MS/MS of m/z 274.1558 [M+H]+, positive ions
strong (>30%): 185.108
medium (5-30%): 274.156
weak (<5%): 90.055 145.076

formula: C15H19N3O2
fragments: 185.108 C12H13N2+
smiles: C(=O)(COC)NC(CC)c1nc(-c2ccccc2)c[nH]1
instrument: Bruker timsTOF Pro 2
collision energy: 20 eV
ccs: 168.0
